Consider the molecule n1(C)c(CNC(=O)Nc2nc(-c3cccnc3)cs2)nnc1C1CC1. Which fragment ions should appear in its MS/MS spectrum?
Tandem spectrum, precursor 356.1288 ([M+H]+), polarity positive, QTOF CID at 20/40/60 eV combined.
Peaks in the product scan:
M/Z = 82.0657 124.0872 136.0222 136.0873 153.1136 178.0439 179.0930 204.0225
Height = 7 3 4 49 19 30 100 9
CCS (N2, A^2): 182.7
